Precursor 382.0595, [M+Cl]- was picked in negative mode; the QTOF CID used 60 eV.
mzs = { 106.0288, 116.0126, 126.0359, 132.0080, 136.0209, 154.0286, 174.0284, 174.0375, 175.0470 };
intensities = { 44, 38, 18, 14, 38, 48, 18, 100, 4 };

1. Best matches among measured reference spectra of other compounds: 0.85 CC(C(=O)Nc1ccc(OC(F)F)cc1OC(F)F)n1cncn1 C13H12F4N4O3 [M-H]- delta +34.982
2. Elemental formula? C14H13F4N3O3
3. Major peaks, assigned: 174.0375 C7H6F2NO2-, 136.0209 C7H3FNO-, 106.0288 C6H4NO-
4. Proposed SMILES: c1(OC(F)F)ccc(NC(=O)C(C)n2ccnc2)c(OC(F)F)c1
